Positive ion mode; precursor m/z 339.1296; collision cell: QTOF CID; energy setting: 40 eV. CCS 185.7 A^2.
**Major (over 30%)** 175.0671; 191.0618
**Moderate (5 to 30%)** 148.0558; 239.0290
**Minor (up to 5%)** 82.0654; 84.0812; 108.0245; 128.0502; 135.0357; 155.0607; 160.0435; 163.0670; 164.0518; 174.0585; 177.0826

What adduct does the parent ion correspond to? [M+H]+. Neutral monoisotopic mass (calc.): 338.1213. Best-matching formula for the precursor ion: C15H20FN4O2S+. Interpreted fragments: 239.0290 C10H8FN2O2S+; 175.0671 C10H8FN2+; 84.0812 C5H10N+. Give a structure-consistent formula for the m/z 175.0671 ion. C10H8FN2+. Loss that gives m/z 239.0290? C5H12N2. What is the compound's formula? C15H19FN4O2S. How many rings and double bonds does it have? 8. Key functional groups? primary amine, sulfonamide, benzene ring, pyrrolidine, pyrazole, aryl fluoride. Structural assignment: Cc1cnn(-c2ccc(S(=O)(=O)N3CCCC3CN)cc2F)c1.
